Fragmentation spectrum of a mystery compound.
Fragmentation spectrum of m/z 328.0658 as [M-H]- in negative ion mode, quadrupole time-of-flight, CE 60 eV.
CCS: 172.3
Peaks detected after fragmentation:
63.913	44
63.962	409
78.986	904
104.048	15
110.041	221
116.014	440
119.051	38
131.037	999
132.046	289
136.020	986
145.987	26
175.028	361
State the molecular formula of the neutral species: C14H16FNO5S. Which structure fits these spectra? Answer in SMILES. O=C(CS(=O)(=O)C1CCCC1)Nc1cc(C(=O)O)ccc1F.
